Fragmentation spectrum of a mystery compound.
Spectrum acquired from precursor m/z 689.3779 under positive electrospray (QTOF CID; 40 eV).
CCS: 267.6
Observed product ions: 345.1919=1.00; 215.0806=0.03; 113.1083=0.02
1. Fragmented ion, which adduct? [2M+H]+
2. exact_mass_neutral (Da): 344.1848
3. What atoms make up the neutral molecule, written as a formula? C18H24N4O3
4. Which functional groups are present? amide, alcohol, methoxy, tertiary amine, benzene ring, piperazine, pyrazole
5. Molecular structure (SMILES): C1CN(CCO)CCN1C(=O)c1ccn(-c2cc(C)ccc2OC)n1
